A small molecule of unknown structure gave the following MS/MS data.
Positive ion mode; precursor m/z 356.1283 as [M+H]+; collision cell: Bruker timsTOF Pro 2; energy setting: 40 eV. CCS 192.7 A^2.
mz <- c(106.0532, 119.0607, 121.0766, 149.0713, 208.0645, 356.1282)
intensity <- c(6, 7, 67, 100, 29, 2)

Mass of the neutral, [M+H]+ basis: 356.1283 - 1.0073 = 355.1210 Da
Formula: C18H18ClN5O, +2.9 ppm, RDBE 12 (one of 81 candidates at 10 ppm).
Candidate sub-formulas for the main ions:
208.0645 C10H11ClN3+, loss of C8H8N2O
149.0713 C8H9N2O+, loss of C10H10ClN3
121.0766 C7H9N2+, loss of C11H10ClN3O
119.0607 C7H7N2+, loss of C11H12ClN3O
106.0532 C6H6N2+, loss of C12H13ClN3O
Annotation: Cc1[nH]nc(NC(=O)C2CCn3ccnc3C2)c1-c1ccc(Cl)cc1, C18H18ClN5O
